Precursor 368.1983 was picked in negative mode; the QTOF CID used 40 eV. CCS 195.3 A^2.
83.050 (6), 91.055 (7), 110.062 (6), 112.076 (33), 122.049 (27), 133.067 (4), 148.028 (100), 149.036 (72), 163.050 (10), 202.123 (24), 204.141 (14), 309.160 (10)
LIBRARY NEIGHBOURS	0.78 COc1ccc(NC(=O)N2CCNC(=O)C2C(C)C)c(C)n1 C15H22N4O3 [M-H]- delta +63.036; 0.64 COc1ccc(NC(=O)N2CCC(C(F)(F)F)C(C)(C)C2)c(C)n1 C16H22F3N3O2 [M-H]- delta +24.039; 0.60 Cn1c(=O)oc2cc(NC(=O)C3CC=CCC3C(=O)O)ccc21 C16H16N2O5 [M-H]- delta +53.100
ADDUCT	[M-H]-
CANDIDATE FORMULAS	C12H29FN7O3P (+0.6 ppm), C21H27N3O3 (+0.9 ppm), C13H32ClN7OS (-5.9 ppm), C18H28F5NO (-9.6 ppm); 45 CHNOPSFCl formulas within 10 ppm
FORMULA	C21H27N3O3
PRECURSOR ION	C21H26N3O3-
FRAGMENTS	309.160 C19H21N2O2-; 204.141 C13H18NO-; 202.123 C13H16NO-; 163.050 C8H7N2O2-; 149.036 C7H5N2O2-; 148.028 C7H4N2O2-; 122.049 C6H6N2O-; 112.076 C6H10NO-
SMILES	COc1ccc(NC(=O)N2CCCC(CO)(Cc3ccccc3)C2)c(C)n1
NAME	3-benzyl-3-(hydroxymethyl)-N-(6-methoxy-2-methylpyridin-3-yl)piperidine-1-carboxamide
